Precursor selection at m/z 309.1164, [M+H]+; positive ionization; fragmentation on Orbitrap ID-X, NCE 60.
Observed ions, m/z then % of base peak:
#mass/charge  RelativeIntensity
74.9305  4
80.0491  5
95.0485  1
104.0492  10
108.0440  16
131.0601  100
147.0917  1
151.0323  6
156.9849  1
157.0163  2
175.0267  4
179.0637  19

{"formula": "C17H16N4S", "smiles": "CCn1c(SCc2nc3ccccc3[nH]2)nc2ccccc21"}
